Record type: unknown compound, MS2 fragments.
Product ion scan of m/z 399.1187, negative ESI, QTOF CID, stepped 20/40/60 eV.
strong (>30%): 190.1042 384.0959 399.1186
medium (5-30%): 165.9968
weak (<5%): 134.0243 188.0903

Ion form [M-H]-; neutral M computed as 399.1187 + 1.0073 = 400.1260.
Formula: C21H21FN2O3S, +0.7 ppm, RDBE 12 (one of 171 candidates at 10 ppm).
Which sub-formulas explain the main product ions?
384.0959 C20H17FN2O3S-, loss of a methyl radical (CH3)
190.1042 C12H13FN-, loss of C9H7NO3S
165.9968 C7H4NO2S-, loss of C14H16FNO
Cleaved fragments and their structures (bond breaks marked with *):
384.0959 *S(=O)c1ccc(NC(=O)C(=O)N2CC3(CCCC3)c3c(F)cccc32)cc1
190.1042 *N1CC2(CCCC2)c2c(F)cccc21
165.9968 *C(=O)Nc1ccc(S(*)=O)cc1
The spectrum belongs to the C21H21FN2O3S compound CS(=O)c1ccc(NC(=O)C(=O)N2CC3(CCCC3)c3c(F)cccc32)cc1.
